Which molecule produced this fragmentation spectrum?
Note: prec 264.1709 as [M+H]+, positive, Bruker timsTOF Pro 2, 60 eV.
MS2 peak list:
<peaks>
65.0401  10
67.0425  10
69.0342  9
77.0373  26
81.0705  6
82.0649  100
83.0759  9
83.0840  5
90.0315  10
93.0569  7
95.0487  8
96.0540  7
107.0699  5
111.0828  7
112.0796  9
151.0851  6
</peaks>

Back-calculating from [M+H]+, 264.1709 - 1.0073 yields a neutral mass of 263.1636 Da.
Searched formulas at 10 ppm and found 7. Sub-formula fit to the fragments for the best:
C14H21N3O2 +0.9 ppm, 85%
C7H21N9S -1.7 ppm, 64%
C11H22FN3O3 -3.4 ppm, 70%
C12H26NO3P -5.3 ppm, 66%
C7H18FN9O +6.8 ppm, 72%
Fragment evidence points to C14H21N3O2; deviation +0.9 ppm, 6 rings plus double bonds.
My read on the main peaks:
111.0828 C7H11O+, loss of C7H11N3O
95.0487 C6H7O+, loss of C8H15N3O
93.0569 C6H7N+, loss of C8H15N2O2
82.0649 C5H8N+, loss of C9H14N2O2
81.0705 C6H9+, loss of C8H13N3O2
77.0373 C6H5+, loss of C8H17N3O2
69.0342 C4H5O+, loss of C10H17N3O
67.0425 C4H5N+, loss of C10H17N2O2
65.0401 C5H5+, loss of C9H17N3O2
Candidate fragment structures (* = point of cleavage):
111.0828 *C(=O)C1(CCC)CC1
95.0487 *CCC1(C(*)=O)CC1
81.0705 *C1(CCC)CC1
69.0342 *C(=O)C1(*)CC1
Answer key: N-[(5-cyclopropyl-1,2,4-oxadiazol-3-yl)methyl]-N-methyl-1-propylcyclopropane-1-carboxamide (C14H21N3O2); SMILES CCCC1(C(=O)N(C)Cc2noc(C3CC3)n2)CC1
